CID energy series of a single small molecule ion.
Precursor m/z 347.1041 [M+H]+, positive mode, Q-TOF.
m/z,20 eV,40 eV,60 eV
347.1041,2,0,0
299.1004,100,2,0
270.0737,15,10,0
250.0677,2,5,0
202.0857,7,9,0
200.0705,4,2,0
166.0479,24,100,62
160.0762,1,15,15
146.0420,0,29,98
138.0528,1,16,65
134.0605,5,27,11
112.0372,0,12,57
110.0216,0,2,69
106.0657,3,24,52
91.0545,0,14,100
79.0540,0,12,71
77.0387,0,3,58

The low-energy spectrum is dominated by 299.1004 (C14H14F3N2O2+), the high-energy spectrum by 91.0545 (C7H7+).
Major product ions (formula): 299.1004 C14H14F3N2O2+, 270.0737 C13H11F3NO2+, 166.0479 C6H7F3NO+, 160.0762 C10H10NO+, 138.0528 C5H7F3N+, 134.0605 C8H8NO+, 112.0372 C3H5F3N+, 110.0216 C3H3F3N+
Which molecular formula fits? C15H17F3N2O2S
Candidate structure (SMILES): CSCc1cccc(NC(=O)C2CC(=O)N(CC(F)(F)F)C2)c1
